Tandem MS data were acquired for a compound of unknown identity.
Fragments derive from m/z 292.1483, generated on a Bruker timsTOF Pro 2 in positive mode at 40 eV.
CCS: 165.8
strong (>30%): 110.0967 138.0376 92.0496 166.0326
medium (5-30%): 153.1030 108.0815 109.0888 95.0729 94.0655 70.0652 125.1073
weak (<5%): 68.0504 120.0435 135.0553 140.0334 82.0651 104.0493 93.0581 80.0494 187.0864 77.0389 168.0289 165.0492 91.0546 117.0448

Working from [M+H]+: M = 292.1483 - 1.0073 = 291.1410 Da.
Accurate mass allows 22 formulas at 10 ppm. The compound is C15H21N3OS (+1.7 ppm, 7 rings plus double bonds).
Explaining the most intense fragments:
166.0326 C8H8NOS+, loss of C7H14N2
153.1030 C8H13N2O+, loss of C7H9NS
138.0376 C7H8NS+, loss of C8H14N2O
110.0967 C7H12N+, loss of C8H10N2OS
109.0888 C7H11N+, loss of C8H11N2OS
108.0815 C7H10N+, loss of C8H12N2OS
95.0729 C6H9N+, loss of C9H13N2OS
94.0655 C6H8N+, loss of C9H14N2OS
92.0496 C6H6N+, loss of C9H16N2OS
Spectrum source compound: CSCc1cccnc1C(=O)NC1CCN(C2CC2)C1, C15H21N3OS.
